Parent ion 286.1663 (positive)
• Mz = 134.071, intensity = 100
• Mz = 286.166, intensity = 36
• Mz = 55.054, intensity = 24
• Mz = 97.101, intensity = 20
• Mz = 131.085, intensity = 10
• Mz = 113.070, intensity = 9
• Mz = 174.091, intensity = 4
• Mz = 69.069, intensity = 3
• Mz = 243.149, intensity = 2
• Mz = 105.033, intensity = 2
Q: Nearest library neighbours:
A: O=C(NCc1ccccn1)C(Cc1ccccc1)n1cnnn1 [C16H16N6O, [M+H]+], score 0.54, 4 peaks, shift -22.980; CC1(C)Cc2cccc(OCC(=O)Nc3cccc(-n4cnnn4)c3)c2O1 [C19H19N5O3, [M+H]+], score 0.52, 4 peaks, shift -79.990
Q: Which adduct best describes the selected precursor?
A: [M+H]+
Q: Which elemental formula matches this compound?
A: C15H19N5O
Q: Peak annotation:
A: 174.091 C11H12NO+; 97.101 C7H13+; 69.069 C5H9+; 55.054 C4H7+
Q: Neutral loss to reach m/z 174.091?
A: C4H8N4
Q: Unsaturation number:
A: 9
Q: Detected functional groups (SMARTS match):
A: amide, benzene ring
Q: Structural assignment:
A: O=C(CC1CCCCC1)Nc1cccc(-n2cnnn2)c1
Q: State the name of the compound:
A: 2-CYCLOHEXYL-N-[3-(1H-1,2,3,4-TETRAAZOL-1-YL)PHENYL]ACETAMIDE
Q: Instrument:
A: Orbitrap ID-X
Q: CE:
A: NCE 30
